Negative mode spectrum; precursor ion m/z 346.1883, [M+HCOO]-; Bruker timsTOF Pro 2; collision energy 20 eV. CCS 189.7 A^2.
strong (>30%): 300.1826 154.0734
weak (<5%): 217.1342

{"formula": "C16H23N5O", "smiles": "Cc1cc(C)c(CCNC(=O)NCc2ncnn2C)c(C)c1"}
